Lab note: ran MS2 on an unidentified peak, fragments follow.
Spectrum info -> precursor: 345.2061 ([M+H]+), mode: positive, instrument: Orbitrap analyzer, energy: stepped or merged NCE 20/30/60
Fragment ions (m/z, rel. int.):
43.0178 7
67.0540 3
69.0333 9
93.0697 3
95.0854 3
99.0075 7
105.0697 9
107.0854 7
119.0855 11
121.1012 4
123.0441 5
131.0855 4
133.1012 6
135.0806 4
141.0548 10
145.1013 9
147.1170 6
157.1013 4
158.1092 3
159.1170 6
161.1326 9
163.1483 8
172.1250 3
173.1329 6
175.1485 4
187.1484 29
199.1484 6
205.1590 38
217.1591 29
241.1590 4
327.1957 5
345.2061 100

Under [M+H]+, neutral M equals 345.2061 - 1.0073 = 344.1988 Da.
Candidates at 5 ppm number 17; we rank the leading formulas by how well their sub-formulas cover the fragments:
C21H28O4 +0.2 ppm, 100%
C14H25FN6O3 +4.7 ppm, 97%
C15H29N4O3P +3.2 ppm, 94%
The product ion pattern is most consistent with C21H28O4 (mass error +0.2 ppm, RDBE 8).
Key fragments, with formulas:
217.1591 C15H21O+, loss of C6H8O3
205.1590 C14H21O+, loss of C7H8O3
187.1484 C14H19+, loss of C7H10O4
161.1326 C12H17+, loss of C9H12O4
145.1013 C11H13+, loss of C10H16O4
141.0548 C7H9O3+, loss of C14H20O
119.0855 C9H11+, loss of C12H18O4
105.0697 C8H9+, loss of C13H20O4
69.0333 C4H5O+, loss of C17H24O3
Fragment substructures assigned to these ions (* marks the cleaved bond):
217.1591 *CC1C(*)(C)CCC2C(C)(C)C=CC(=O)C21C
205.1590 *C1C(*)(C)CCC2C(C)(C)C=CC(=O)C21C
141.0548 *CC1=C(O*)OC(C)CC1=O
69.0333 *C(=O)CC(*)C
Everything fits C1(=O)C=CC(C)(C)C2CCC3(C)OC4=C(CC3C12C)C(=O)CC(C)O4, a C21H28O4 molecule.
